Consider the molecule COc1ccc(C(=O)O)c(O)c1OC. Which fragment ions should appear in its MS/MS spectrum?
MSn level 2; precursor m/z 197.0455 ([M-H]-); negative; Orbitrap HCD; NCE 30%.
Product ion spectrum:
123.0083 | 58 "C6H3O3-"; 138.0316 | 100 "C7H6O3-"; 153.0188 | 4 "C7H5O4-"; 153.0551 | 2 "C8H9O3-"; 166.9980 | 88 "C7H3O5-"; 181.0136 | 5 "C8H5O5-"; 182.0214 | 96 "C8H6O5-"; 197.0448 | 20 "C9H9O5-"
